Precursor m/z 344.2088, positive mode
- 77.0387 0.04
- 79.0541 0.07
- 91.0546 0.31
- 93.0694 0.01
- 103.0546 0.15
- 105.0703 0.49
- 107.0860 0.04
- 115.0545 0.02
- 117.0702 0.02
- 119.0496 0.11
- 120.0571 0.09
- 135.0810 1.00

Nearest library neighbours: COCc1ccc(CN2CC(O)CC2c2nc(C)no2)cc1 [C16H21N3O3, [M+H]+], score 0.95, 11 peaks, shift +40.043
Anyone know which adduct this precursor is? [M+H]+
What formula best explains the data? C18H25N5O2
Exercise: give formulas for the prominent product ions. 135.0810 C9H11O+, 119.0496 C8H7O+, 107.0860 C8H11+, 105.0703 C8H9+, 103.0546 C8H7+, 91.0546 C7H7+, 79.0541 C6H7+, 77.0387 C6H5+
Which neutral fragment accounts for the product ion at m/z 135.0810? C9H15N5O
Assigned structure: COCc1ccc(Cn2nnnc2N2CCOCC3(CCC3)C2)cc1
Which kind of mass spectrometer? Bruker timsTOF Pro 2
Energy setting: 40 eV
Collision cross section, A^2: 180.3
